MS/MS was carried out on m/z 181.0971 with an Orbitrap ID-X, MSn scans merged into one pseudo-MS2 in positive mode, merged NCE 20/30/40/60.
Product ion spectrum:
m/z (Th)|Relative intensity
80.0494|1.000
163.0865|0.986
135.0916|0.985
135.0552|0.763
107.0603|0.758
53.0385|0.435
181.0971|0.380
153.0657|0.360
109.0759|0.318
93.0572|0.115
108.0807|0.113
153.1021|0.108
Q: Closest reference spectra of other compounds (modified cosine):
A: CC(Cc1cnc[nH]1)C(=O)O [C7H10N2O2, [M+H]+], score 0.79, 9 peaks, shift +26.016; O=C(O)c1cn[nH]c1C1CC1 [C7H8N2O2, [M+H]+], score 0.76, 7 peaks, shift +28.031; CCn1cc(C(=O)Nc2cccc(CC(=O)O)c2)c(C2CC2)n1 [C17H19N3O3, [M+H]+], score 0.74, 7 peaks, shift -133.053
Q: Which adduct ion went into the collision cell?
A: [M+H]+
Q: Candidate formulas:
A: C9H12N2O2 (-0.3 ppm), C4H13ClN6 (+4.5 ppm)
Q: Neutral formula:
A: C9H12N2O2
Q: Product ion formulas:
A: 163.0865 C9H11N2O+, 153.0657 C7H9N2O2+, 135.0916 C8H11N2+, 135.0552 C7H7N2O+, 109.0759 C6H9N2+, 107.0603 C6H7N2+, 93.0572 C6H7N+, 80.0494 C5H6N+
Q: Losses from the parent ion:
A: H2O (water) to 163.0865; C2H4 (ethylene) to 153.0657; CH2O2 (formic acid (or H2O + CO)) to 135.0916
Q: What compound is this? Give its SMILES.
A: CCn1cc(C(=O)O)c(C2CC2)n1
